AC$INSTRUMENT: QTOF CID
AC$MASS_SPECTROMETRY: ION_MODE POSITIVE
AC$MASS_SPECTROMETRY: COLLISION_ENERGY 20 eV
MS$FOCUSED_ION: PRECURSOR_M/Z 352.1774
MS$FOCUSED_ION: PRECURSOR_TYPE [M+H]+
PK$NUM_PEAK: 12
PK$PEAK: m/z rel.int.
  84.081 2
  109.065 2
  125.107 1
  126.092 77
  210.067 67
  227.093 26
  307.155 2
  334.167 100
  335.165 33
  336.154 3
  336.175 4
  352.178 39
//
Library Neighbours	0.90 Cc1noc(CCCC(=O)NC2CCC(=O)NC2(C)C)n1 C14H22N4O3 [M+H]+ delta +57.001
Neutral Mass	351.1695
Formula	C19H21N5O2
Diagnostic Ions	84.081 = tetrahydropyridinium (piperidine type)
Smiles	N#Cc1cccc(-n2nc(C(=O)NC3CCC(=O)NC3(C)C)cc2C)c1
Name	1-(3-cyanophenyl)-N-(2,2-dimethyl-6-oxopiperidin-3-yl)-5-methyl-1H-pyrazole-3-carboxamide
